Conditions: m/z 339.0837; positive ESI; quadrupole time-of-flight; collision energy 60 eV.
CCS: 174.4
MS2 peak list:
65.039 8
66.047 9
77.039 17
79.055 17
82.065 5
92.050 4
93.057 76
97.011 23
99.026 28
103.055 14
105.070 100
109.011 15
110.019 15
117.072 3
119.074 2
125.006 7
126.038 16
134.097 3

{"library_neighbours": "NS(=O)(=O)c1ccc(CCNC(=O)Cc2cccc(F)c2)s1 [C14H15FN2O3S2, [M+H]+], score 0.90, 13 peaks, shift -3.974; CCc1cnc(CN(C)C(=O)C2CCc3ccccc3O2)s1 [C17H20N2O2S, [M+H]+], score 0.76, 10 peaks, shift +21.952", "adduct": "[M+H]+", "neutral_mass": "338.0759", "formula": "C15H18N2O3S2", "fragments": "126.038 C6H8NS+; 110.019 C6H6S+; 109.011 C6H5S+; 105.070 C8H9+; 99.026 C5H7S+; 97.011 C5H5S+; 79.055 C6H7+; 77.039 C6H5+", "groups": "amide, sulfonamide, benzene ring, thiophene", "smiles": "Cc1ccc(CC(=O)NCCc2ccc(S(N)(=O)=O)s2)cc1"}
